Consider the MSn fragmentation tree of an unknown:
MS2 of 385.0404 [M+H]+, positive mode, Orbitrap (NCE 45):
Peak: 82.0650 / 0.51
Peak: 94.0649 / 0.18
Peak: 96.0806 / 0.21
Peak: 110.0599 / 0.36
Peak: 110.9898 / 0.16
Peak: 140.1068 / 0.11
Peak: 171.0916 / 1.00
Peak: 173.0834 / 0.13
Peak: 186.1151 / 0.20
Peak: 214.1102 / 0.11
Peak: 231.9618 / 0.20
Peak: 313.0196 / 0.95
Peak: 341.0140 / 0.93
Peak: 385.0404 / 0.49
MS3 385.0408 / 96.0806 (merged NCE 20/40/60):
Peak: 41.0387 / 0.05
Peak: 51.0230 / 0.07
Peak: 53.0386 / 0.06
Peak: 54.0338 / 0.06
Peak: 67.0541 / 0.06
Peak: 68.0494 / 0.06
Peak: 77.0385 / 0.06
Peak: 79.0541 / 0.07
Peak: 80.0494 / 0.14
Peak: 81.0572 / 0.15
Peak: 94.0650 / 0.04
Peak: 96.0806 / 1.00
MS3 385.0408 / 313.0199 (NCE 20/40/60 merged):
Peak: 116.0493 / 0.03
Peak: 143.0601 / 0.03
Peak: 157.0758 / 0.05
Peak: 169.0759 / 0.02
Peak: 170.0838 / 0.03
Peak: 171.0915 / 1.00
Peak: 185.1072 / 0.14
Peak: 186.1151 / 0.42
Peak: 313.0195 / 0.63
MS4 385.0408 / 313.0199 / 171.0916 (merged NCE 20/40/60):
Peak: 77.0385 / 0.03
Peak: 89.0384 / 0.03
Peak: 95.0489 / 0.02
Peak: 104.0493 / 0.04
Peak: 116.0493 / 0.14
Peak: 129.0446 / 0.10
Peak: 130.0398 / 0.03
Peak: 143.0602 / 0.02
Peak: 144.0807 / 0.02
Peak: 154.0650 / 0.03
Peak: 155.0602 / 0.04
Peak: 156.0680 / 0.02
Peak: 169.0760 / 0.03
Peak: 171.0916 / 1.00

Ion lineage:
C15H18IN2O2+, minus C9H8INO2 gives C6H10N+
C15H18IN2O2+, minus C3H4O2 gives C12H14IN2+, minus CH3I gives C11H11N2+
What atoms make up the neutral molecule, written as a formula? C15H17IN2O2. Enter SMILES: O=C1C(N2CCOCC2)=CCCN1c1ccc(I)cc1.
